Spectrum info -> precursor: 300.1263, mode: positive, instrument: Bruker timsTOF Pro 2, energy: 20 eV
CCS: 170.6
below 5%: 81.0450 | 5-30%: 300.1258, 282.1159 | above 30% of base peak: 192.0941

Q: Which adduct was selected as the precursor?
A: [M+H]+
Q: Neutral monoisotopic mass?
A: 299.1182
Q: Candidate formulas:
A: C15H14FN5O (+2.6 ppm), C13H19FN3O2P (-2.9 ppm), C11H19F2NO6 (+3.3 ppm); 30 CHNOPSFCl formulas within 10 ppm
Q: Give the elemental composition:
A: C15H14FN5O
Q: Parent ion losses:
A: H2O (water) to 282.1159
Q: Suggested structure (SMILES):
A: Cc1cc(NC(=O)Cc2ccn[nH]2)nn1-c1cccc(F)c1
